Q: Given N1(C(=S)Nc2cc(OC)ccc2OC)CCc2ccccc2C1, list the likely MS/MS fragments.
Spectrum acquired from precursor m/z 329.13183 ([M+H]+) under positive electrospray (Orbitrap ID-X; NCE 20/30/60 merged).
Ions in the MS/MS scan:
strong (>30%): 134.09627 [C9H12N+] 142.06475 176.05278 [C10H10NS+]
medium (5-30%): 91.05381 [C7H7+] 105.06951 [C8H9+] 115.05379 [C9H7+] 117.06956 [C9H9+] 119.08532 [C9H11+] 137.09627 147.09182 160.07534 181.01891 [C8H7NO2S+] 329.13162 [C18H21N2O2S+]
weak (<5%): 145.07600 165.99533 196.04258 [C9H10NO2S+]
